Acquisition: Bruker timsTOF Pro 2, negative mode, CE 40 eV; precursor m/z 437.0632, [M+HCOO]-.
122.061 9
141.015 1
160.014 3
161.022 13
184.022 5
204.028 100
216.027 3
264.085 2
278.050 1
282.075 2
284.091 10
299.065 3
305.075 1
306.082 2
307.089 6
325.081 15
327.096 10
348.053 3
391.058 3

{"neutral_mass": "392.0654", "formula": "C15H15F3N2O5S", "rdbe": "8", "smiles": "NC(=O)C1CCS(=O)(=O)C12CN(C(=O)c1ccc(C(F)(F)F)c(O)c1)C2"}
